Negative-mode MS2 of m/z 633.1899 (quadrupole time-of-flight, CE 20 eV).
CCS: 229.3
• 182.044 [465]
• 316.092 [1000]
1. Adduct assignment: [2M-H]-
2. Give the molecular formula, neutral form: C13H14F3N3O3
3. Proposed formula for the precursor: C26H27F6N6O6-
4. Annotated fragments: 316.092 C13H13F3N3O3-; 182.044 C6H7F3NO2-
5. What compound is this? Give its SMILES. Cc1cnccc1NC(=O)N1CC(C(=O)O)C(C(F)(F)F)C1
